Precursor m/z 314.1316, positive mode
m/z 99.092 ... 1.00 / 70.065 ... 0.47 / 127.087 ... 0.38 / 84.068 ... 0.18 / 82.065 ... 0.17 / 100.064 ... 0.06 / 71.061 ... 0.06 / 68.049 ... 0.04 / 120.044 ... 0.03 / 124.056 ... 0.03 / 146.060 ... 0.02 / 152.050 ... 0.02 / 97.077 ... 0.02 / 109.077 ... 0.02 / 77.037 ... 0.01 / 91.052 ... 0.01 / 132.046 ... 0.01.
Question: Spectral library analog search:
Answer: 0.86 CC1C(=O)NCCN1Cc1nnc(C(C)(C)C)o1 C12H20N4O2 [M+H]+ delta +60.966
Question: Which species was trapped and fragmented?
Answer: [M+H]+
Question: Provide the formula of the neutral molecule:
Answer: C14H17F2N3O3
Question: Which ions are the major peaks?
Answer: 127.087 C6H11N2O+, 99.092 C5H11N2+, 84.068 C4H8N2+, 82.065 C5H8N+, 70.065 C4H8N+
Question: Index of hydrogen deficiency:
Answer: 7
Question: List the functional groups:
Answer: amide; lactam; tertiary amine; benzene ring; piperazine
Question: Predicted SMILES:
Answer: CC(C(=O)Nc1ccc(OC(F)F)cc1)N1CCNC(=O)C1
Question: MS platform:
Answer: Bruker timsTOF Pro 2
Question: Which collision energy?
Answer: 60 eV
Question: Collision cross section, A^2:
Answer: 171.7
